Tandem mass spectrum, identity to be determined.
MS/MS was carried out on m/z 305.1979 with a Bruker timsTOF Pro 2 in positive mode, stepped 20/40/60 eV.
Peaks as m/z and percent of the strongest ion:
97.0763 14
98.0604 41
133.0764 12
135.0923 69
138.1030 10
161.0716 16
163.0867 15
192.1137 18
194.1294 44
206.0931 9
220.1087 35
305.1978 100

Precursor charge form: [M+H]+. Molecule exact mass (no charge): 304.1899. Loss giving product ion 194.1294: C6H9NO. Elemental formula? C16H24N4O2. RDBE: 7. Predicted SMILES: CC(C)=CCNC(=O)C1CC(=O)N(C)C1c1cnn(C)c1C.
